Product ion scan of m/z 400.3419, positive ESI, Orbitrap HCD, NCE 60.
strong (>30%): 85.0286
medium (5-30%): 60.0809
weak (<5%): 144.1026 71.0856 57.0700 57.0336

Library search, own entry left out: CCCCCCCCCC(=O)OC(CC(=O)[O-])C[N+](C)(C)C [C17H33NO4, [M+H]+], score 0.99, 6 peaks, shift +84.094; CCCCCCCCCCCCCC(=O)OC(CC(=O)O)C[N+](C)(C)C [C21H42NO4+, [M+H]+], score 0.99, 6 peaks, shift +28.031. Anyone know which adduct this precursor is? [M]+. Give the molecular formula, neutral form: C23H46NO4+. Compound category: Fatty acid esters. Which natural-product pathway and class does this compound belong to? Fatty acids; Fatty esters; Fatty acyl carnitines. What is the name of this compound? Palmitoylcarnitine. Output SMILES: CCCCCCCCCCCCCCCC(=O)OC(CC(=O)O)C[N+](C)(C)C. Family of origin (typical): Hominidae.
